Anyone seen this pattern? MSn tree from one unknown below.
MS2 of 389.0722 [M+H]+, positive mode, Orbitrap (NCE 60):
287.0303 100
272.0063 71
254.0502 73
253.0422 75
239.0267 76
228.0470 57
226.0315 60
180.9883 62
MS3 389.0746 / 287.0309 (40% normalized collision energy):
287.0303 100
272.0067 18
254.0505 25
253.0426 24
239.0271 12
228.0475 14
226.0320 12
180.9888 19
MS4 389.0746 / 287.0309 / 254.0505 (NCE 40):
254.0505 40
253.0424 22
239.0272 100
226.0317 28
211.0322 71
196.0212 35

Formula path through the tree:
C17H17N4O3S2+, minus C3H6N2O2 gives C14H11N2OS2+, minus HS gives C14H10N2OS+
{"formula": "C17H16N4O3S2", "smiles": "c1ccc(OC)cc1-c1csc2ncnc(SCC(=O)NC(=O)NC)c12"}
